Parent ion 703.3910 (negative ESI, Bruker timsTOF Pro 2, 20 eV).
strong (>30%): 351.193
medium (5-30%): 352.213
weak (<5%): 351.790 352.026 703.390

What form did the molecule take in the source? [2M-H]-
State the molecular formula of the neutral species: C18H28N2O5
